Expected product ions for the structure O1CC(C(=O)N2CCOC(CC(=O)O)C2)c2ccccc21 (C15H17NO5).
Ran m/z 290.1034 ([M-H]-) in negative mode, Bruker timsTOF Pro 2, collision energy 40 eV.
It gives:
84.0458 (6)
105.0318 (3)
117.0356 (8)
119.0505 (100)
133.0282 (21)
144.0682 (32)
159.0818 (5)
186.0905 (8)
